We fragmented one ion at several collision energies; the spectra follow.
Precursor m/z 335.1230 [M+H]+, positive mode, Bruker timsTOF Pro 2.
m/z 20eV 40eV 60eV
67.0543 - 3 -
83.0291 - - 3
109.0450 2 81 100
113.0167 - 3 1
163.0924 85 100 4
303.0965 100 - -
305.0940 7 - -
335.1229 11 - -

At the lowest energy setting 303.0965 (C16H16FN2OS+) is the base peak; at the highest, 109.0450 (C7H6F+) is.
FRAGMENTS	303.0965 C16H16FN2OS+; 163.0924 C11H12F+; 109.0450 C7H6F+
FORMULA	C17H19FN2O2S
SMILES	COCc1csc(NC(=O)C2(c3ccc(F)cc3)CCCC2)n1
